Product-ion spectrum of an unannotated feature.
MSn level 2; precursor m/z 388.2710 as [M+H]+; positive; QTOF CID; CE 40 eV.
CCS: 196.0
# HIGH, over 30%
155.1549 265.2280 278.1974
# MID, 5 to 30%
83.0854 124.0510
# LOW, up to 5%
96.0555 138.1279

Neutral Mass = 387.2634
Precursor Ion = C21H34N5O2+
Fragments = 278.1974 C14H24N5O+, 265.2280 C16H29N2O+, 155.1549 C9H19N2+
Formula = C21H33N5O2
Rdbe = 8
Groups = amide; piperidine; pyrrolidine
Smiles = Cc1n[nH]c(CC(=O)N2CCCC(C3CCN(C(=O)C4CCCCC4)C3)C2)n1
